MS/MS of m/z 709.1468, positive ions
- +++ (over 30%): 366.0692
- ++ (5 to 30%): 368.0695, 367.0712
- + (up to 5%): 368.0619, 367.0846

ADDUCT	[2M+Na]+
FORMULA	C14H15F2N3O3S
INSTRUMENT	Bruker timsTOF Pro 2
COLLISION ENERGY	40 eV
CCS	238.4
